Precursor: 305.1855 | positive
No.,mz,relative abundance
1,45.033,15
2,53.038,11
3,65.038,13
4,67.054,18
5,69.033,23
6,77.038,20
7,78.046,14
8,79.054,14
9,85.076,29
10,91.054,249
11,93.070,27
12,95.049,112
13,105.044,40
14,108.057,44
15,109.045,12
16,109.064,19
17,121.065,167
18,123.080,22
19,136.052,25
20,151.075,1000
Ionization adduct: [M+H]+
What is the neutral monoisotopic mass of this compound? 304.1787
Predicted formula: C17H24N2O3
Substructures: amide, methoxy, tertiary amine, benzene ring, piperazine
Putative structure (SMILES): N1(Cc2cc(OC)cc(OC)c2)CCN(C(=O)C2CC2)CC1
Instrument: Orbitrap ID-X
Energy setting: NCE 60
